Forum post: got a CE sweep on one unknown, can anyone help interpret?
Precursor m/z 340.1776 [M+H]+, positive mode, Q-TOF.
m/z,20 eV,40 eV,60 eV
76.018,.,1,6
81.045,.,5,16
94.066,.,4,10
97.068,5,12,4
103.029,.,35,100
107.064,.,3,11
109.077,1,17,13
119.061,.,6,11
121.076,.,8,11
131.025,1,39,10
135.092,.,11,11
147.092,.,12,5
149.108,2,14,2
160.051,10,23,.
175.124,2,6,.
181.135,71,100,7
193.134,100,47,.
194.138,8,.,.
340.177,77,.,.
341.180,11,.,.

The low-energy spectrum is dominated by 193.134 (C11H17N2O+), the high-energy spectrum by 103.029 (C6H3N2+).
Molecular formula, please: C18H21N5O2. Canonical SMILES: CCn1nccc1C1OCCCC1CNC(=O)c1cc(C#N)ccn1. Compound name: 4-cyano-N-{[(2R,3S)-2-(1-ethyl-1H-pyrazol-5-yl)oxan-3-yl]methyl}pyridine-2-carboxamide.
